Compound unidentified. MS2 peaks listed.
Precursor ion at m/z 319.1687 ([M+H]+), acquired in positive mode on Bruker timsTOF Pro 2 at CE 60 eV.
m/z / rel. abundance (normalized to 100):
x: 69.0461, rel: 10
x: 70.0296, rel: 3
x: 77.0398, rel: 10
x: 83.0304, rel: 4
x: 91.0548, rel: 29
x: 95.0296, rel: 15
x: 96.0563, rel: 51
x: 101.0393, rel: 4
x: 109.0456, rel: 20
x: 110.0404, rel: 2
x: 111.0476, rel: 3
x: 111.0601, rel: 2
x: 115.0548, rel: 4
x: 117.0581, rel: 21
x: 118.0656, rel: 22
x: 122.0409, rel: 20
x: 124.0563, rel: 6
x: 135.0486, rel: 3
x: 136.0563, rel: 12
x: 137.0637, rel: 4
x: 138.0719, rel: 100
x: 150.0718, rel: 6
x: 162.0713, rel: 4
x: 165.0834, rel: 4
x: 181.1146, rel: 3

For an [M+H]+ ion, the uncharged species has mass 319.1687 - 1.0073 = 318.1614 Da.
Candidates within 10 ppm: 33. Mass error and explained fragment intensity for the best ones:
C12H20F2N6O2 -0.5 ppm, 97%
C13H24FN4O2P -2.1 ppm, 98%
C15H19FN6O +3.1 ppm, 100%
The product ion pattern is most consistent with C15H19FN6O (mass error +3.1 ppm, RDBE 9).
Fragment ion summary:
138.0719 C8H9FN+, loss of C7H11N5O
136.0563 C8H7FN+, loss of C7H13N5O
122.0409 C7H5FN+, loss of C8H15N5O
118.0656 C8H8N+, loss of C7H12FN5O
109.0456 C7H6F+, loss of C8H14N6O; fluorobenzyl
95.0296 C6H4F+, loss of C9H16N6O
69.0461 C3H5N2+, loss of C12H15FN4O
Candidate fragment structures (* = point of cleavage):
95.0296 *c1ccccc1F
Hence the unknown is Cn1cnc(CNC(=O)N2CCN(c3ccccc3F)CC2)n1, corresponding to C15H19FN6O.
